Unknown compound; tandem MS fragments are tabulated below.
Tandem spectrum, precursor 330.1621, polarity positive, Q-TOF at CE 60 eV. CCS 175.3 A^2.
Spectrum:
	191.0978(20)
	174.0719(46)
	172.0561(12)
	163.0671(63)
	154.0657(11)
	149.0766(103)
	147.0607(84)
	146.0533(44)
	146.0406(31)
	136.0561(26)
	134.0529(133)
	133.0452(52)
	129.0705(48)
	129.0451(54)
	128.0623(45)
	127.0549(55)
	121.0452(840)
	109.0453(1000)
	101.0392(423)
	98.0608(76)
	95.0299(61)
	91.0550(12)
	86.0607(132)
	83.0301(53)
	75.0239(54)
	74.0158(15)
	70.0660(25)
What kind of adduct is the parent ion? [M+H]+
Neutral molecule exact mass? 329.1540
The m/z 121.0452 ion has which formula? C8H6F+
Lost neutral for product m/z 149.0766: C8H11N3O2
Diagnostic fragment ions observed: 109.0453 = fluorobenzyl, 70.0660 = pyrrolinium (proline/pyrrolidine immonium)
Identify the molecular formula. C18H20FN3O2
Does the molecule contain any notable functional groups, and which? lactam, benzene ring, aryl fluoride
Proposed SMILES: O=C1CCCN1CCc1nc(C2(c3ccc(F)cc3)CCC2)no1
